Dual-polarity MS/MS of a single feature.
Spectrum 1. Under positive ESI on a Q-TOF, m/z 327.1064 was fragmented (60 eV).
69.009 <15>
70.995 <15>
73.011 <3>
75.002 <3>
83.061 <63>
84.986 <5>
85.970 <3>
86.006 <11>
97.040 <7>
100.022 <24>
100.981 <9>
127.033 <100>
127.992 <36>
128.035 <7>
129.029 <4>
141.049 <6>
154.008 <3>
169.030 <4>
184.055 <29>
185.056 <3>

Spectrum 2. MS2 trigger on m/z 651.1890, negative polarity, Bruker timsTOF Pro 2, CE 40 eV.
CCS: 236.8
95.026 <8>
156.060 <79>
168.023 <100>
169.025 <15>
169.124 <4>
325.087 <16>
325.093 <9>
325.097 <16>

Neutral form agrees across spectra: 326.0991 from 327.1064 as [M+H]+; 326.0981 from 651.1890 as [2M-H]-.
Proposed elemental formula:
C12H18N6OS2
Annotate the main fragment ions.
from the [2M-H]- precursor, 168.023 C6H6N3OS-, 156.060 C6H10N3S-
Name:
1-(5-tert-butyl-1,3,4-thiadiazol-2-yl)-3-{[2-(methylamino)-1,3-thiazol-4-yl]methyl}urea
Give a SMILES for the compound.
CNc1nc(CNC(=O)Nc2nnc(C(C)(C)C)s2)cs1
